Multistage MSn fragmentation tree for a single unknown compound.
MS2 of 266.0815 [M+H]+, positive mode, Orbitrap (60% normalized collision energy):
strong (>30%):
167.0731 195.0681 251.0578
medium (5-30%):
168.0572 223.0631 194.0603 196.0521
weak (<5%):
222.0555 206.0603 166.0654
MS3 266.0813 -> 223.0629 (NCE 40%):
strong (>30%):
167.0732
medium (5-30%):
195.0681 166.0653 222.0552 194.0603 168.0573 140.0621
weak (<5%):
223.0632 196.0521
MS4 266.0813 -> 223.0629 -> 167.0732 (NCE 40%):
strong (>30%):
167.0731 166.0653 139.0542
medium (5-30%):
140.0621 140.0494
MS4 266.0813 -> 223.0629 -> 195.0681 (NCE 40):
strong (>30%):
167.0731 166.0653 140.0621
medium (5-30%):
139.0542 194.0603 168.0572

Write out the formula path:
C16H12NO3+ -(C2H3O)-> C14H9NO2+ -(C2O2)-> C12H9N+
C16H12NO3+ -(C2H3O)-> C14H9NO2+ -(CO)-> C13H9NO+
- Identify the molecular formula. C16H11NO3
- Class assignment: Alkaloids and derivatives / Aristolactams
- Output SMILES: COc1cc2c3c(cc4ccccc4c3c1O)NC2=O
- Best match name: Piperolactam A
- Occurs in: Piper longum, Houttuynia cordata and 19 more
